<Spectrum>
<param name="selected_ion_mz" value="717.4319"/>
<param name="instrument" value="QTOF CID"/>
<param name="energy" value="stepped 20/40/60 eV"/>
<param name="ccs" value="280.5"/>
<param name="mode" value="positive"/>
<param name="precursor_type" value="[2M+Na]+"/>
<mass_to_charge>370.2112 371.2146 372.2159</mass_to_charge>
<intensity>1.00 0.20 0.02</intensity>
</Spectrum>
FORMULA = C19H29N3O3
FRAGMENTS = 370.2112 C19H29N3NaO3+
